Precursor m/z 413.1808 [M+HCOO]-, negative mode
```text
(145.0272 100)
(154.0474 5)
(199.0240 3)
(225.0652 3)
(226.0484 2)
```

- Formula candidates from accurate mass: C18H23F3N4O (+0.5 ppm), C8H21F5N10O (+1.6 ppm), C19H32Cl2F2 (-6.3 ppm), C20H26F2O4 (+7.3 ppm), C17H33FO3S2 (-7.9 ppm); 58 CHNOPSFCl formulas within 10 ppm
- Which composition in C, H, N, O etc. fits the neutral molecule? C18H23F3N4O
- Precursor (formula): C19H24F3N4O3-
- Assign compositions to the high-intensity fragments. 154.0474 C8H6F2N-, 145.0272 C7H4F3-
- Calculate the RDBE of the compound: 8
- Putative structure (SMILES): c1cc(C(F)(F)F)ccc1C(NC(=O)NCc1cnn(C)c1C)C(C)C
- MS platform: Bruker timsTOF Pro 2
- CE: 60 eV
- Collision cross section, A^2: 197.7
